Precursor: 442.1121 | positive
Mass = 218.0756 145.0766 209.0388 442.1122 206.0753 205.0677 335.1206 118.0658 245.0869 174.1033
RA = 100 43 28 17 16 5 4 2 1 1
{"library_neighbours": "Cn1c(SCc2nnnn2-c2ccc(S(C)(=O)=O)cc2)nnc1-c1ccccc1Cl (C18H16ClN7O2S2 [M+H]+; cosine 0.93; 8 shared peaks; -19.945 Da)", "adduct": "[M+H]+", "candidate_formulas": "C15H21F6NO5S (+0.8 ppm), C19H19N7O2S2 (+1.5 ppm), C24H18F3NO2S (+8.6 ppm), C12H24Cl2F3N7OS (-10.0 ppm); 267 CHNOPSFCl formulas within 10 ppm", "formula": "C19H19N7O2S2", "rdbe": "14", "smiles": "Cc1ccccc1-c1nnc(SCc2nnnn2-c2ccc(S(C)(=O)=O)cc2)n1C", "instrument": "Bruker timsTOF Pro 2", "collision_energy": "20 eV", "ccs": "195.3"}
